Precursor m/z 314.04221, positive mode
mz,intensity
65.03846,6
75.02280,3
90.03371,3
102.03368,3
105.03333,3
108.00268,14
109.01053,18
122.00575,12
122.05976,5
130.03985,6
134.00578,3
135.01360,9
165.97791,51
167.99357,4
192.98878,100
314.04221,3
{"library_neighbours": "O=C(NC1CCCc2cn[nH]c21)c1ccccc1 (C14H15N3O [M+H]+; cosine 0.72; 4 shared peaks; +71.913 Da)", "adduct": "[M+H]+", "neutral_mass": "313.0344", "formula": "C15H11N3OS2", "diagnostic_ions": "105.03333 = benzoyl", "smiles": "c1ccccc1C(=O)NC(=S)Nc1nc2ccccc2s1", "instrument": "Orbitrap ID-X, MSn scans merged into one pseudo-MS2", "collision_energy": "stepped or merged NCE 15/20/40/60"}
